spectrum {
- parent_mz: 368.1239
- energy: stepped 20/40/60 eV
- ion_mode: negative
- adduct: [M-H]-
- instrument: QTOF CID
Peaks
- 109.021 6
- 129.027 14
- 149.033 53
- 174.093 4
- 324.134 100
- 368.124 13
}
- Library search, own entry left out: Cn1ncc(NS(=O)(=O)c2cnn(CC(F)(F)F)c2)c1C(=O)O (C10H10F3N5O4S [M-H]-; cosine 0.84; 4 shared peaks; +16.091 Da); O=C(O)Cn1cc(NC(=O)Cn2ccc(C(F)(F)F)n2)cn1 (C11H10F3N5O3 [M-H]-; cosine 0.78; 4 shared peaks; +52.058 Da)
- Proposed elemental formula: C17H18F3N3O3
- What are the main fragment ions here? 324.134 C16H17F3N3O-, 174.093 C11H12NO-, 149.033 C5H4F3N2-, 129.027 C5H3F2N2-, 109.021 C5H2FN2-
- Neutral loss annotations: CO2 (carbon dioxide) to 324.134
- What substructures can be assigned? carboxylic acid, amide, benzene ring, pyrazole, trifluoromethyl
- Connectivity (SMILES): Cc1cn(C(C)(C)C(=O)Nc2cccc(CC(=O)O)c2)nc1C(F)(F)F
